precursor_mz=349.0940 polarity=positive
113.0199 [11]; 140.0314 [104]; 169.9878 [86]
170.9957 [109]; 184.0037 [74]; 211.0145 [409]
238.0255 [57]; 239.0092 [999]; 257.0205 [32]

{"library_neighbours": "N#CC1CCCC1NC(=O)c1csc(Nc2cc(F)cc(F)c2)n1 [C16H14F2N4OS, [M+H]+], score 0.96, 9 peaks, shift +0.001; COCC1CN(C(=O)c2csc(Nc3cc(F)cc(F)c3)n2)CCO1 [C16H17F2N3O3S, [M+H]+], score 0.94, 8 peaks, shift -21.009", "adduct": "[M+H]+", "candidate_formulas": "C19H8N8 (-1.3 ppm), C16H14F2N4OS (+3.1 ppm), C10H17ClN8O2S (-4.7 ppm), C13H18FN2O6P (-5.5 ppm), C15H22ClO5P (-7.5 ppm); 105 CHNOPSFCl formulas within 10 ppm", "formula": "C16H14F2N4OS", "smiles": "N#CC1CCC(NC(=O)c2csc(Nc3cc(F)cc(F)c3)n2)C1", "instrument": "Bruker timsTOF Pro 2", "collision_energy": "40 eV", "ccs": "182.8"}
